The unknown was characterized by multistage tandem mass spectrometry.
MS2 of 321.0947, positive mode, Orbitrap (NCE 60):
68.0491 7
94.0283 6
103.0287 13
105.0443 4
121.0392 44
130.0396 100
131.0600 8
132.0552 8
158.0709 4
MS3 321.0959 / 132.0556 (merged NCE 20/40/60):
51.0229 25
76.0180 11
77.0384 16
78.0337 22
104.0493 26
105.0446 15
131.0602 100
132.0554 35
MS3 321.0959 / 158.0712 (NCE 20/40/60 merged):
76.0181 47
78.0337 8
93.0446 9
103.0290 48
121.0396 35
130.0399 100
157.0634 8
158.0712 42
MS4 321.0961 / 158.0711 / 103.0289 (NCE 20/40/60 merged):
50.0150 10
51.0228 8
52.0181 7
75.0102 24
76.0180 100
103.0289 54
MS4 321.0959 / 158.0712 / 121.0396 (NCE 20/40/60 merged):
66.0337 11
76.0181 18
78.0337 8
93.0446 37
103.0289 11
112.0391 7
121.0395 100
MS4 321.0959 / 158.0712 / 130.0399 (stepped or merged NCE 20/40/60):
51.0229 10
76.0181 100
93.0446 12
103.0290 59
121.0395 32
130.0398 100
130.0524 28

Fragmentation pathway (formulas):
C15H12F3N4O+, minus C8H6F3NO gives C7H6N3+
C15H12F3N4O+, minus C6H4F3NO gives C9H8N3+, minus C3H5N gives C6H3N2+
C15H12F3N4O+, minus C6H4F3NO gives C9H8N3+, minus C2H4 gives C7H4N3+
- Precursor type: [M+H]+
- So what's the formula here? C15H11F3N4O
- Structural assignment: N#Cc1ncccc1N1CC(Oc2ccnc(C(F)(F)F)c2)C1
